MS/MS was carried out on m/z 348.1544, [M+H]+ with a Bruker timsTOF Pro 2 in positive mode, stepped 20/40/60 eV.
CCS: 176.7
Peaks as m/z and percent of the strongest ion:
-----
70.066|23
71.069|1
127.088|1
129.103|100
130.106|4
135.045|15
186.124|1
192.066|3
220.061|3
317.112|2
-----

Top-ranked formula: C17H21N3O5. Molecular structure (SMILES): CNC(=O)C1CCCN1C(=O)CNC(=O)Cc1cccc(C(=O)O)c1.
